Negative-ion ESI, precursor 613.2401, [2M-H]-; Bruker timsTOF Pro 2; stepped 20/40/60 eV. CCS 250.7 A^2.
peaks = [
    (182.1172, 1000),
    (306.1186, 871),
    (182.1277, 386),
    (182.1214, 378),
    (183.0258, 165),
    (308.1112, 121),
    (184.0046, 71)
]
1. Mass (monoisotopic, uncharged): 307.1242
2. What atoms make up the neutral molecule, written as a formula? C16H21NO3S
3. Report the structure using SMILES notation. O=C(O)C1CCC2CCCCC2N1C(=O)Cc1ccsc1
